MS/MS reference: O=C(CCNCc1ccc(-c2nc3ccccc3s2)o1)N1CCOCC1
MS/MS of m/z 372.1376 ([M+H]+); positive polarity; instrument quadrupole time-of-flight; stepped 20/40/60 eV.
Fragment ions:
1) 79.0181 = 0.03 C5H3O+
2) 136.0219 = 0.10 C7H6NS+
3) 162.0014 = 0.04
4) 186.0377 = 0.23 C11H8NS+
5) 214.0328 = 1.00 C12H8NOS+
6) 216.0298 = 0.06
CCS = 183.4
